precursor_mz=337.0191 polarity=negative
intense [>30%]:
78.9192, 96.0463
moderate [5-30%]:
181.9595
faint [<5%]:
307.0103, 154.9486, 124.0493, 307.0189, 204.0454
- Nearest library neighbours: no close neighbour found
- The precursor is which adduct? [M-H]-
- Molecular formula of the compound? C14H15BrN2O3
- Product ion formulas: 181.9595 C7H5BrN-; 96.0463 C5H6NO-; 78.9192 Br-
- Identify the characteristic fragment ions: 78.9192 = bromide
- Sum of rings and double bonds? 8
- Putative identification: N-[1-(4-bromophenyl)-2-hydroxyethyl]-2,4-dimethyl-1,3-oxazole-5-carboxamide
- Output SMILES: Cc1nc(C)c(C(=O)NC(CO)c2ccc(Br)cc2)o1
- Instrument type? Bruker timsTOF Pro 2
- Collision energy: 40 eV
- CCS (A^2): 174.8
